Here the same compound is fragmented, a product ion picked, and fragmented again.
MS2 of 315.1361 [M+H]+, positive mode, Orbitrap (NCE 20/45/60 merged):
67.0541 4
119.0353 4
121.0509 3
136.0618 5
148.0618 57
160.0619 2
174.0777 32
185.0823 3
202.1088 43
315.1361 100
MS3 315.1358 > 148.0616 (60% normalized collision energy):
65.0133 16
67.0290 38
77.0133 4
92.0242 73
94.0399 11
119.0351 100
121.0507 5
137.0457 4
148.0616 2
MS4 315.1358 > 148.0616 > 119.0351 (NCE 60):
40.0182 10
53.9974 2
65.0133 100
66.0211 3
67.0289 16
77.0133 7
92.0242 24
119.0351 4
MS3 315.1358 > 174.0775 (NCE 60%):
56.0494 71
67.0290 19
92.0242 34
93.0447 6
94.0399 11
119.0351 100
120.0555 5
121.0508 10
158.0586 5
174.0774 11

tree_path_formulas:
C15H16FN6O+ -(C9H10FNO)-> C6H6N5+ -(CH3N)-> C5H3N4+
C15H16FN6O+ -(C7H8FNO)-> C8H8N5+
{"formula": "C15H15FN6O", "smiles": "Fc1ccc(OCC2CCN(c3ncnc4nc[nH]c34)C2)nc1"}
